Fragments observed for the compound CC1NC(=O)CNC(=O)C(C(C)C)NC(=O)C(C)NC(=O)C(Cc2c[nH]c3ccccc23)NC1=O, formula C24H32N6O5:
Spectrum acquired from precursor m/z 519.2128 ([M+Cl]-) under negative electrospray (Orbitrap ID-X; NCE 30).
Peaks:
- over 30%: 354.1761 483.2340 [C24H31N6O5-]
- 5 to 30%: 183.0297 213.0988 243.1452 330.1554 344.1710 366.1763
- up to 5%: 201.0987 215.1143 372.2020 519.2112
